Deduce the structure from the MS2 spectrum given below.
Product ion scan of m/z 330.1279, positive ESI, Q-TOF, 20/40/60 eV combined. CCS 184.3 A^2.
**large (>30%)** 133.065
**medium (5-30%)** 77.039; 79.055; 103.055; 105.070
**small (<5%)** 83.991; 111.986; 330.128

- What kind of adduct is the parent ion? [M+H]+
- Molecular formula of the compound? C17H19N3O2S
- What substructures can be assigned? amide; benzene ring; piperazine; thiazole
- What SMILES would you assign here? CCc1ccc(C(=O)N2CCN(C(=O)c3cncs3)CC2)cc1
